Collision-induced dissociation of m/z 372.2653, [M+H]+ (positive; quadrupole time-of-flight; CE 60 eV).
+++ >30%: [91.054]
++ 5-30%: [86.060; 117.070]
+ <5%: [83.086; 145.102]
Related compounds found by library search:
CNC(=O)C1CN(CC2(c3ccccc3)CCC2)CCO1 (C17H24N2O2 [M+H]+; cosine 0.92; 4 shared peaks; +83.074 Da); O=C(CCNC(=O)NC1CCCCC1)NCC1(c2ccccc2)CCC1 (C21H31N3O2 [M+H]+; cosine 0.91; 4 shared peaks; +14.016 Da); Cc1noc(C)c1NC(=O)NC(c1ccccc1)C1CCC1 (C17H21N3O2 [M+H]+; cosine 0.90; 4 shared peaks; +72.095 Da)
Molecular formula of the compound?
C22H33N3O2
Which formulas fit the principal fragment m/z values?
145.102 C11H13+; 117.070 C9H9+; 91.054 C7H7+; 86.060 C4H8NO+; 83.086 C6H11+
From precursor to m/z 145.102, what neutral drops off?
C11H21N3O2
Which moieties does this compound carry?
amide; urea; benzene ring
SMILES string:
O=C(CCCNC(=O)NC1CCCCC1)NCC1(c2ccccc2)CCC1
